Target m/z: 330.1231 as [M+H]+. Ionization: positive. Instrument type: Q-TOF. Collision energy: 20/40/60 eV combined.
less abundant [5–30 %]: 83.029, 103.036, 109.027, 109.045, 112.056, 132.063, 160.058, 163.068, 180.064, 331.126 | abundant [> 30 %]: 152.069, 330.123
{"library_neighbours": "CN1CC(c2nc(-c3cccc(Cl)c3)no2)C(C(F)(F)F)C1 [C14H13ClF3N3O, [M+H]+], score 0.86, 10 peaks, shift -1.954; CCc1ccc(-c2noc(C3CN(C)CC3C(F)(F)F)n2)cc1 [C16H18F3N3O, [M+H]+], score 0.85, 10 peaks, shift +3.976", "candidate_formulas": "C17H19ClF3N (0.0 ppm), C15H15F4N3O (+2.1 ppm), C14H20ClF4NO (-3.4 ppm), C14H21Cl2N5 (-4.8 ppm), C11H22F2N3O2PS (+6.0 ppm); 53 CHNOPSFCl formulas within 10 ppm", "formula": "C15H15F4N3O", "fragments": "152.069 C6H9F3N+; 132.063 C6H8F2N+; 109.027 C4H4F3+; 103.036 C5H5F2+", "smiles": "Cc1ccc(-c2noc(C3CN(C)CC3C(F)(F)F)n2)cc1F"}
